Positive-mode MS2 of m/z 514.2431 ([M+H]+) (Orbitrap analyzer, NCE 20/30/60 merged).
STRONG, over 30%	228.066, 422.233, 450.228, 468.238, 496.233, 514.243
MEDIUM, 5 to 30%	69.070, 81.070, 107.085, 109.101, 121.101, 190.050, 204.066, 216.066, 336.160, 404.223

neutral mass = 513.2363
precursor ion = C28H36NO8+
fragments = 496.233 C28H34NO7+, 468.238 C27H34NO6+, 422.233 C26H32NO4+
neutral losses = H2O (water) to 496.233, CH2O2 (formic acid (or H2O + CO)) to 468.238
diagnostic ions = 69.070 = prenyl cation
formula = C28H35NO8
rdbe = 12
class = Organic acids and derivatives > Carboxylic acids and derivatives > Amino acids, peptides, and analogues
groups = carboxylic acid; lactam; alcohol; benzene ring; prenyl
smiles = C(CCC(=O)O)(C(=O)O)N1Cc2c(cc3c4c2OC2C4C(CCC2(C)O)C(C)(CCC=C(C)C)O3)C1=O
